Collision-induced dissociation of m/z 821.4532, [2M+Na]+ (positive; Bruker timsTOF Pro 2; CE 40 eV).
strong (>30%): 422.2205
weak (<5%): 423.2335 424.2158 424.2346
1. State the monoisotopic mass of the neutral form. 399.2322
2. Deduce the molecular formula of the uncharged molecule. C23H30FN3O2
3. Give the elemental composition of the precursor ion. C46H60F2N6NaO4+
